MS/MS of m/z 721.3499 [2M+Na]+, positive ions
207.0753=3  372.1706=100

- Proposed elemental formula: C18H24FN3O3
- MS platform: Bruker timsTOF Pro 2
- Energy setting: 20/40/60 eV combined
- CCS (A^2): 255.4
